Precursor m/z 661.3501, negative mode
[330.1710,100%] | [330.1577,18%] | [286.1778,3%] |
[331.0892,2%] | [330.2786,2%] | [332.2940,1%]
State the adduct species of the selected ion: [2M-H]-
What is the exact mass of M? 331.1784
Top-ranked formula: C19H25NO4
State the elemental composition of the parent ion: C38H49N2O8-
Main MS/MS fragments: 330.1710 C19H24NO4-
Q: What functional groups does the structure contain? carboxylic acid, amide, benzene ring
What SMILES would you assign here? Cc1cccc(C2(NC(=O)C3CC(C)C(C(=O)O)O3)CCCC2)c1
Which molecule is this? rac-(2R,3R,5R)-3-methyl-5-{[1-(3-methylphenyl)cyclopentyl]carbamoyl}oxolane-2-carboxylic acid
MS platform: Bruker timsTOF Pro 2
Collision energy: 20/40/60 eV combined
CCS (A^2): 261.2
